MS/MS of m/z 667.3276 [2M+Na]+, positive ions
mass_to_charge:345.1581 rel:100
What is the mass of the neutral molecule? 322.1681. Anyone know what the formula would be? C20H22N2O2. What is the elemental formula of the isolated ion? C40H44N4NaO4+. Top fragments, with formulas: 345.1581 C20H22N2NaO2+. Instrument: Bruker timsTOF Pro 2. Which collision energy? stepped 20/40/60 eV. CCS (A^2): 255.6.
